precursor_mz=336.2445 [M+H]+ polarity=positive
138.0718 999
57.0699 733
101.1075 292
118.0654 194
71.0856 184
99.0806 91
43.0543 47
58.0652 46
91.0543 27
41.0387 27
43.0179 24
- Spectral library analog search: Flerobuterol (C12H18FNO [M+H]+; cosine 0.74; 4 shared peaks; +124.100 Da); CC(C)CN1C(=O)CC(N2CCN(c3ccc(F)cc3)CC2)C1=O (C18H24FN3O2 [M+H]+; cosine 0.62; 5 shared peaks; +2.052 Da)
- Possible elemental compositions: C19H30FN3O (-0.2 ppm), C22H29N3 (+3.2 ppm), C16H31F2N3O2 (-3.6 ppm); 5 CHNOPSFCl formulas within 5 ppm
- Which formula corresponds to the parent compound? C19H30FN3O
- Can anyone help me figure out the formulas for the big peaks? 138.0718 C8H9FN+, 118.0654 C8H8N+, 101.1075 C5H13N2+, 99.0806 C6H11O+, 71.0856 C5H11+, 58.0652 C3H8N+, 57.0699 C4H9+, 43.0543 C3H7+
- Give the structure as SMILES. CN1CCN(C(CNC(=O)CC(C)(C)C)c2ccc(F)cc2)CC1
- Instrument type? Orbitrap ID-X
- Which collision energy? NCE 60%
